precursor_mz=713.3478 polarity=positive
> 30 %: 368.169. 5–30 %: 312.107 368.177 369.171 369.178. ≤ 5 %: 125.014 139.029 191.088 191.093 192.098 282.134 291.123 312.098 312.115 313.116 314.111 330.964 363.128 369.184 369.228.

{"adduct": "[2M+Na]+", "formula": "C17H23N5O3", "rdbe": "9", "groups": "amide, pyridine, morpholine", "smiles": "O(CC(C)C)c1ncccc1C(=O)N1CCOC(c2nc(C)n[nH]2)C1", "instrument": "Bruker timsTOF Pro 2", "collision_energy": "60 eV", "ccs": "249.5"}
